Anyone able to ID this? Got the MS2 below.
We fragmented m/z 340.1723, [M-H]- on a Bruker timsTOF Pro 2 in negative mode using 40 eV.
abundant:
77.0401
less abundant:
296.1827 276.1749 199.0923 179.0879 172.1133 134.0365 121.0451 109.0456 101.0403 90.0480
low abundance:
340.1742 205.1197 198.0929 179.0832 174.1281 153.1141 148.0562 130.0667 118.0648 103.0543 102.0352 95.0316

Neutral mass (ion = [M-H]-): 340.1723 + 1.0073 = 341.1796 Da.
formula_candidates=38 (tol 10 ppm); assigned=C21H24FNO2; error=+1.4 ppm; rdbe=10
Assigned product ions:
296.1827 C20H23FN-, loss of carbon dioxide (CO2)
276.1749 C20H22N-, loss of CHFO2
172.1133 C12H14N-, loss of C9H9FO2
134.0365 C8H6O2-, loss of C13H17FN
121.0451 C8H6F-, loss of C13H17NO2
109.0456 C7H6F-, loss of C14H17NO2
90.0480 C7H6-, loss of C14H17FNO2
77.0401 C6H5-, loss of C15H18FNO2
Cleavage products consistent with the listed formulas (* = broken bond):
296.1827 *c1ccc(CN(CCc2cccc(F)c2)C2CCCC2)cc1
276.1749 *c1ccc(CN(CCc2cccc(*)c2)C2CCCC2)cc1
172.1133 *c1ccc(CN(*)C2CCCC2)cc1
134.0365 *Cc1ccc(C(=O)O)cc1
The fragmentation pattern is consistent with O=C(O)c1ccc(CN(CCc2cccc(F)c2)C2CCCC2)cc1, formula C21H24FNO2.
